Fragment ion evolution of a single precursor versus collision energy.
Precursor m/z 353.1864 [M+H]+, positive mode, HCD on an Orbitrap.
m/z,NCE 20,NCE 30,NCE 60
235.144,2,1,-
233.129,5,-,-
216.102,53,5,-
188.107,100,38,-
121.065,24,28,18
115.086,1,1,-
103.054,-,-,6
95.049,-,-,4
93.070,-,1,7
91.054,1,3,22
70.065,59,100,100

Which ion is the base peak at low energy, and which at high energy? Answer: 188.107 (C12H14NO+) and 70.065 (C4H8N+), respectively.
What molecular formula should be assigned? C21H24N2O3. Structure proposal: CC(NC(=O)C1CCCN1C(=O)Cc1ccccc1)c1cccc(O)c1.
